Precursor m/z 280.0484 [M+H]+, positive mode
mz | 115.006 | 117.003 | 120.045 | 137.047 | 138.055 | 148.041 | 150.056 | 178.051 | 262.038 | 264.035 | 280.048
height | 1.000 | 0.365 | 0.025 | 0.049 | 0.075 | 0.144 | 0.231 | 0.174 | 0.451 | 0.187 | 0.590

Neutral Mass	279.0411
Candidate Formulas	C12H10ClN3O3 (+0.2 ppm), C5H16Cl2N5O2P (-2.7 ppm), C5H12F3N5OS2 (-8.6 ppm); 45 CHNOPSFCl formulas within 10 ppm
Formula	C12H10ClN3O3
Precursor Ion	C12H11ClN3O3+
Fragments	262.038 C12H9ClN3O2+, 150.056 C8H8NO2+, 115.006 C4H4ClN2+
Groups	amide; benzene ring; pyrazole; aryl chloride
Smiles	O=C(Cn1cc(Cl)cn1)Nc1ccc2c(c1)OCO2
Name	N-(1,3-dioxaindan-5-yl)-2-(4-chloro-1H-pyrazol-1-yl)acetamide
Instrument	Bruker timsTOF Pro 2
Collision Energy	20 eV
Ccs	161.7
